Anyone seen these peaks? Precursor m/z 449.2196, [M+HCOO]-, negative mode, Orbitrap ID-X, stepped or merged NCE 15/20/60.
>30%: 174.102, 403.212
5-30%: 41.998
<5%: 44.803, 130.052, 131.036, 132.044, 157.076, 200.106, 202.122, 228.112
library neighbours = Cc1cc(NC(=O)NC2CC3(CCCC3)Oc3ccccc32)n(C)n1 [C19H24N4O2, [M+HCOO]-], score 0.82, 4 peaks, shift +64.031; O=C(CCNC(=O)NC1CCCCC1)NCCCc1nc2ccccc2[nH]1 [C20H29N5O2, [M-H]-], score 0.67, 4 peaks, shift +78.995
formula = C24H28N4O2
precursor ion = C25H29N4O4-
smiles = CC(C)CC(C(=O)NCCCc1nc2ccccc2[nH]1)N1Cc2ccccc2C1=O
name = N-[3-(1H-benzimidazol-2-yl)propyl]-4-methyl-2-(1-oxo-1,3-dihydro-2H-isoindol-2-yl)pentanamide
